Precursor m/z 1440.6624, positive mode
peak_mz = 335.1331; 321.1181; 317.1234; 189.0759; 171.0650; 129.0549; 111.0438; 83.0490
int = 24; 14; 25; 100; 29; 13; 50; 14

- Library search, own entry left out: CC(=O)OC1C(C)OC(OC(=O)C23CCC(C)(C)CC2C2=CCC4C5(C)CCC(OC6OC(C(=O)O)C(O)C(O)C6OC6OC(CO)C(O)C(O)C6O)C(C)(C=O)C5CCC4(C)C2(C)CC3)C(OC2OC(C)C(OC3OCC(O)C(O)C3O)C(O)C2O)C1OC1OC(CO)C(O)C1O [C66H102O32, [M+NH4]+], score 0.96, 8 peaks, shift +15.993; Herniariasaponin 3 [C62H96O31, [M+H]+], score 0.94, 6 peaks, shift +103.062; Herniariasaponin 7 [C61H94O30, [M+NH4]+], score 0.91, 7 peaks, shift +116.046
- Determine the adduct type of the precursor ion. [M+NH4]+
- Give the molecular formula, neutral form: C66H102O33
- Likely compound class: Prenol lipids / Terpene glycosides
- Substructure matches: carboxylic acid, ester, aldehyde, alcohol, glycoside
- Top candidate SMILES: CC(=O)OC1C(C)OC(OC(=O)C23CCC(C)(C)CC2C2=CCC4C5(C)CCC(OC6OC(C(=O)O)C(O)C(O)C6OC6OC(CO)C(O)C(O)C6O)C(C)(C=O)C5CCC4(C)C2(C)CC3O)C(OC2OC(C)C(OC3OCC(O)C(O)C3O)C(O)C2O)C1OC1OC(CO)C(O)C1O
- Instrument: Orbitrap ID-X
- Which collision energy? 20% (normalized)
